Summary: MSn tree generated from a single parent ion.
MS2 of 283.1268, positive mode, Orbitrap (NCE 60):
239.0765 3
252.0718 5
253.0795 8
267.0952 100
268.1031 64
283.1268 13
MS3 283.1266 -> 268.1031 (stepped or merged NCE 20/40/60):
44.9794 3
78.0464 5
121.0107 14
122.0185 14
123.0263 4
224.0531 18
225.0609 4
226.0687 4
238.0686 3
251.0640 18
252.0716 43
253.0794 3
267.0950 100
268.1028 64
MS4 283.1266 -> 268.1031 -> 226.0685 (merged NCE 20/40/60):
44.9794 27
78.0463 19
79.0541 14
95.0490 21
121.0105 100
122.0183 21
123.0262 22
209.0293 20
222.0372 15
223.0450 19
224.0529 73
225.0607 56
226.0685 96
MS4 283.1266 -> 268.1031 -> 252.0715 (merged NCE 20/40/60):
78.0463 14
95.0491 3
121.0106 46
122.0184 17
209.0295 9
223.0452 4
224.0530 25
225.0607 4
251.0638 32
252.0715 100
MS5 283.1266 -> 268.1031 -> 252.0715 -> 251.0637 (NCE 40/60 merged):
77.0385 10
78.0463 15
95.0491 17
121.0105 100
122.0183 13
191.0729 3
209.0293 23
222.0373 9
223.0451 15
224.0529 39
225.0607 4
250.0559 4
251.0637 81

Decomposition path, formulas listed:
C17H19N2S+ -(CH3)-> C16H16N2S+ -(C2H4N)-> C14H12NS+
C17H19N2S+ -(CH3)-> C16H16N2S+ -(CH4)-> C15H12N2S+ -(H)-> C15H11N2S+
ADDUCT: [M]+
FORMULA: C17H19N2S+
CLASS: Organoheterocyclic compounds / Benzothiazoles
SMILES: c1cc(N(C)C)ccc1-c1sc2cc(C)ccc2[n+]1C
